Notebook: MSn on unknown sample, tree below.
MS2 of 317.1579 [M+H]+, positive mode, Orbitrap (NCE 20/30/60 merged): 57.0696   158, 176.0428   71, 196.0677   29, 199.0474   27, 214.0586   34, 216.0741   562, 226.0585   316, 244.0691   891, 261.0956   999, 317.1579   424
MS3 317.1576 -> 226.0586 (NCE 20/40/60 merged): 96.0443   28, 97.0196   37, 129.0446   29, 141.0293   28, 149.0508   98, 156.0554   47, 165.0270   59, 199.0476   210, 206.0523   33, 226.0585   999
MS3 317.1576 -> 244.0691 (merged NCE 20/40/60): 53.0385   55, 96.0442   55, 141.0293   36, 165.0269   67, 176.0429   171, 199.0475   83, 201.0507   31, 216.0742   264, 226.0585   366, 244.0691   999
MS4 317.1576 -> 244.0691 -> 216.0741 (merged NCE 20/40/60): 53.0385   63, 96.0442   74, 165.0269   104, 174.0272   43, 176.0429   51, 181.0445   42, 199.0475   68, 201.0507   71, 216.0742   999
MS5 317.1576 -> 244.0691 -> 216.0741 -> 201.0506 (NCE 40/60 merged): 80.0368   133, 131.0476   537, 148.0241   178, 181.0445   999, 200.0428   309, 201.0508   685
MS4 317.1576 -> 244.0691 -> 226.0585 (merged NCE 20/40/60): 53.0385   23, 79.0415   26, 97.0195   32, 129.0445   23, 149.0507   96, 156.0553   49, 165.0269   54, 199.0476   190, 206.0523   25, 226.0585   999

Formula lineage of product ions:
C14H20F3N4O+ -(C4H13NO)-> C10H7F3N3+
C14H20F3N4O+ -(C4H11N)-> C10H9F3N3O+ -(CO)-> C9H9F3N3+ -(CH3)-> C8H6F3N3+
C14H20F3N4O+ -(C4H11N)-> C10H9F3N3O+ -(H2O)-> C10H7F3N3+
Formula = C14H19F3N4O
Smiles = CC(C)(C)NC(=O)C1CCN(c2nccc(C(F)(F)F)n2)C1
